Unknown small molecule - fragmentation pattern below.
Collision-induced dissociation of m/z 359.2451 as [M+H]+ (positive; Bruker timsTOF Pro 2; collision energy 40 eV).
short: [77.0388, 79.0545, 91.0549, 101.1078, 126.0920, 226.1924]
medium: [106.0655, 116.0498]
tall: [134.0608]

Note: [M+H]+ assumed; M = 359.2451 - 1.0073 = 358.2378 Da.
There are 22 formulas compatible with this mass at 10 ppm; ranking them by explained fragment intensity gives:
C20H30N4O2 +2.6 ppm, 100%
C13H30N10S +0.7 ppm, 92%
C15H31ClN8 +5.0 ppm, 92%
C13H27FN10O +7.0 ppm, 92%
C15H28F2N8 -7.5 ppm, 92%
In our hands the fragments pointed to C20H30N4O2: +2.6 ppm, RDBE 8.
Candidate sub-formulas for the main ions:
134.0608 C8H8NO+, loss of C12H23N3O
126.0920 C7H12NO+, loss of C13H19N3O
116.0498 C8H6N+, loss of C12H25N3O2
106.0655 C7H8N+, loss of C13H23N3O2
101.1078 C5H13N2+, loss of C15H18N2O2
91.0549 C7H7+, loss of C13H24N4O2
Annotation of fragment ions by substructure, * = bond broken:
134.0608 *C(=O)c1ccccc1NC
106.0655 *c1ccccc1NC
101.1078 *N1CCN(C)CC1
Note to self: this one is CNc1ccccc1C(=O)N1CCC(CC(=O)N2CCN(C)CC2)CC1, C20H30N4O2.
